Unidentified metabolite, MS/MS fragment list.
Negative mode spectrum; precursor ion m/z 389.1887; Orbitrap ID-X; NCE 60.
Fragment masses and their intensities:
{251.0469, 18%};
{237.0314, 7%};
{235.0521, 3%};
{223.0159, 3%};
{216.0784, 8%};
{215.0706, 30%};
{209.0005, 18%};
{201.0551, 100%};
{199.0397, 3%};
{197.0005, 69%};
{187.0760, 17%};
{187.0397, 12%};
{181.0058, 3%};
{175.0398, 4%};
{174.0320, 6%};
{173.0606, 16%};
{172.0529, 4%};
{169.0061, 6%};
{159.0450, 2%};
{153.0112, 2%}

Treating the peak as [M-H]- leaves a neutral of 389.1887 + 1.0073 = 390.1960 Da.
At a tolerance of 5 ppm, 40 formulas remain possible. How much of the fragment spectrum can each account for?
C22H31O4P -0.1 ppm, 100%
C23H31ClO3 -0.5 ppm, 100%
C21H27FN2O4 +1.3 ppm, 97%
C18H32Cl2N4O +1.7 ppm, 97%
C15H31N6O2PS -1.8 ppm, 98%
The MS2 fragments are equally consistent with C23H31ClO3 and with C22H31O4P; C23H31ClO3 is the formula (-0.5 ppm, RDBE 8).
Assign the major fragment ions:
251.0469 C13H12ClO3-, loss of C10H18
215.0706 C13H11O3-, loss of C10H19Cl
201.0551 C12H9O3-, loss of C11H21Cl
197.0005 C9H6ClO3-, loss of C14H24
187.0760 C12H11O2-, loss of C11H19ClO
187.0397 C11H7O3-, loss of C12H23Cl
173.0606 C11H9O2-, loss of C12H21ClO
Each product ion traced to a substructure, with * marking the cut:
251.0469 *CC(C)=CCc1c(O)c(Cl)c(C)c(C=O)c1O
215.0706 *CC(C)=CCc1c(O)c(*)c(C)c(C=O)c1O
201.0551 *C(C)=CCc1c(O)c(*)c(C)c(C=O)c1O
197.0005 *Cc1c(O)c(Cl)c(C)c(C=O)c1O
Result: Ilicicolin A | C23H31ClO3 | CC(C)=CCCC(C)=CCCC(C)=CCc1c(O)c(Cl)c(C)c(C=O)c1O
